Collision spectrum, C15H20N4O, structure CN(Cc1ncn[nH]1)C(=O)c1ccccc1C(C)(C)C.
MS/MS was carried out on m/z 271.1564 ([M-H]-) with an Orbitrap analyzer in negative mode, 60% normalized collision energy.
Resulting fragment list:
strong (>30%): 190.1228 [C12H16NO-]
medium (5-30%): 56.0138 [C2H2NO-] 82.0406 [C3H4N3-]
